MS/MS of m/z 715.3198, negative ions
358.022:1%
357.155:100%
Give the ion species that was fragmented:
[2M-H]-
Elemental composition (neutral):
C18H22N4O4
Precursor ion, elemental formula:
C36H43N8O8-
MS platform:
Bruker timsTOF Pro 2
Which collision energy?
40 eV
Collision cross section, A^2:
258.1
